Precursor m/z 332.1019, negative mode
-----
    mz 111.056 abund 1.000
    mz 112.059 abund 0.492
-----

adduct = [M+Cl]-
candidate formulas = C9H15F4N7 (0.0 ppm), C13H19N3O5 (+0.1 ppm), C12H25FNO2PS (-0.9 ppm), C13H25ClFNOS (-1.5 ppm), C8H20ClN7O3 (+3.0 ppm); 12 CHNOPSFCl formulas within 5 ppm
formula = C13H19N3O5
instrument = Orbitrap ID-X
collision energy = NCE 30
